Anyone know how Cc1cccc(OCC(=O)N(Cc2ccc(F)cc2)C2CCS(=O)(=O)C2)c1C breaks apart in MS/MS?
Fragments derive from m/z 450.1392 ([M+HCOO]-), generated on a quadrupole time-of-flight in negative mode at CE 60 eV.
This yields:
mz_values = [121.065,95.030,105.071]
intensity_values = [100,8,2]
label = ["C8H9O-","C6H4F-","C8H9-"]
